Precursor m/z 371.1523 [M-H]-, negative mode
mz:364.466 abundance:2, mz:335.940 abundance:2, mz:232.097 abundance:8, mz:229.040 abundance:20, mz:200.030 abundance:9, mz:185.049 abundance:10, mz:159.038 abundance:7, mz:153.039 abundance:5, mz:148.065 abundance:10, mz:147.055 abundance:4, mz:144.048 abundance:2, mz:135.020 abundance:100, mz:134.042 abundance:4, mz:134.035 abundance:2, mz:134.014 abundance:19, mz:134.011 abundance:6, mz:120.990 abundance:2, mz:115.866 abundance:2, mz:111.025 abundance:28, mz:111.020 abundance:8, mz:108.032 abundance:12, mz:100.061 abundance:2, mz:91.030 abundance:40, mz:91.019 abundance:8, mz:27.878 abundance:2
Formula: C19H21FN4O3
Smiles: C1COCC2CN(C(=O)Nc3ccc(Oc4cccc(F)c4)nc3)CCN12
Instrument: Bruker timsTOF Pro 2
Collision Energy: 60 eV
Ccs: 208.6
